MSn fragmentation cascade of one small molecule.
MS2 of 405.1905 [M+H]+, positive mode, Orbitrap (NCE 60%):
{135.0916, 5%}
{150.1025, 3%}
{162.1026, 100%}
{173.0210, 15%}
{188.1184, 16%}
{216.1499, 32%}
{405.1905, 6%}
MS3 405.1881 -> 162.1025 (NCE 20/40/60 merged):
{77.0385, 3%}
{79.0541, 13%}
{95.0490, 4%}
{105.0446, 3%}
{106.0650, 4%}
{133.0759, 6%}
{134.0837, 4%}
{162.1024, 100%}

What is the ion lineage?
C21H24F3N4O+ -(C12H12F3NO)-> C9H12N3+
Formula: C21H23F3N4O
Smiles: O=C(NC1CCN(c2cc3c(nn2)CCCC3)CC1)c1cccc(C(F)(F)F)c1
